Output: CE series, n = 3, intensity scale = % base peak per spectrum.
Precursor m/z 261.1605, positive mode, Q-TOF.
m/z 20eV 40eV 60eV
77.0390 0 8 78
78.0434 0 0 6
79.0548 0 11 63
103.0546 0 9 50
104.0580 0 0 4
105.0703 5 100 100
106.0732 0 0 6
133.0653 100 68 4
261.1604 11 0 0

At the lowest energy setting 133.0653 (C9H9O+) is the base peak; at the highest, 105.0703 (C8H9+) is.
- Ion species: [M+H]+
- Based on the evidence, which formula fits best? C15H20N2O2
- 2D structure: Cc1cccc(C(=O)N2CCC(CC(N)=O)C2)c1C
